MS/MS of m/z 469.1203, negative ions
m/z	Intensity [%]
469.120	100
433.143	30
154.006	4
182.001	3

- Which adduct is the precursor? [M+Cl]-
- Neutral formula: C21H24ClFN4O3
- Can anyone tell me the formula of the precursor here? C21H24Cl2FN4O3-
- Give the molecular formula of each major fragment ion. 433.143 C21H23ClFN4O3-, 154.006 C7H5ClNO-
- Structural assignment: CC1CN(Cc2ccc(F)cc2)CCN1C(=O)COc1ccc(Cl)cc1NC(N)=O
- Instrument: Orbitrap ID-X, MSn scans merged into one pseudo-MS2
- CE: stepped or merged NCE 15/20/40/60
